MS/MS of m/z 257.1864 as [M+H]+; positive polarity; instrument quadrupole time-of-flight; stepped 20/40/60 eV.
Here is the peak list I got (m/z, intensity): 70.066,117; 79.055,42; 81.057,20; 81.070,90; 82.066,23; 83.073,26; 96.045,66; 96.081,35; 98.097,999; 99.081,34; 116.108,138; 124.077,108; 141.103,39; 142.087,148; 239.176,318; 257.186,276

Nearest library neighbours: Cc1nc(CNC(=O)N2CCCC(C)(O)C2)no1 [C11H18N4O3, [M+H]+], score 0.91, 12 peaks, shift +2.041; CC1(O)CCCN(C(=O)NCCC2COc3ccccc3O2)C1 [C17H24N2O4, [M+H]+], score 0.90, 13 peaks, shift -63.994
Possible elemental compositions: C13H24N2O3 (+1.7 ppm), C11H21FN6 (-8.0 ppm), C13H24F4 (-8.9 ppm)
What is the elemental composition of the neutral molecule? C13H24N2O3
Exercise: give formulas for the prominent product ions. 239.176 C13H23N2O2+, 142.087 C7H12NO2+, 124.077 C7H10NO+, 116.108 C6H14NO+, 98.097 C6H12N+, 96.045 C5H6NO+, 81.070 C6H9+, 70.066 C4H8N+
Best-matching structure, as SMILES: CC1(O)CCCN(C(=O)NC2CCCOCC2)C1
Any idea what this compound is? 3-hydroxy-3-methyl-N-(oxepan-4-yl)piperidine-1-carboxamide
